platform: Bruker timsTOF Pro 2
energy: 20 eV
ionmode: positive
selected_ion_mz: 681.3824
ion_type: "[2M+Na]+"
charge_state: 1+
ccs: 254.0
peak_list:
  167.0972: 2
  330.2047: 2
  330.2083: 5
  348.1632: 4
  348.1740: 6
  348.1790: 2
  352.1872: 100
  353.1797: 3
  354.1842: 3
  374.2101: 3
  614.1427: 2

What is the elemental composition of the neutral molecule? C16H23N7O
